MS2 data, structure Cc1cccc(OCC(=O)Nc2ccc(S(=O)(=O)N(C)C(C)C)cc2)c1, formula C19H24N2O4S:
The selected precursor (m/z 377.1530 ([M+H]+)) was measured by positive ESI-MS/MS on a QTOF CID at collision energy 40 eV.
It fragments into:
- 240.1033  0.119
- 212.1077  0.332
- 199.0544  0.091
- 197.0848  0.246
- 195.0853  0.097
- 194.0975  0.115
- 184.1131  0.065
- 156.0124  0.131
- 133.0535  1.000
- 132.0454  0.406
- 121.0656  0.706
- 120.0456  0.144
- 108.0453  0.149
- 107.0501  0.070
- 105.0593  0.217
- 104.0507  0.356
- 93.0710  0.116
- 92.0532  0.103
- 91.0553  0.483
- 77.0400  0.103
CCS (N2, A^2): 199.6
